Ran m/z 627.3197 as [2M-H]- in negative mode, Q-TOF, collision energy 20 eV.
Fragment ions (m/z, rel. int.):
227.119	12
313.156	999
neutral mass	314.1630
formula	C18H22N2O3
fragments	313.156 C18H21N2O3-
smiles	CCn1cc(C(=O)N(CC(C)C(=O)O)C2CC2)c2ccccc21
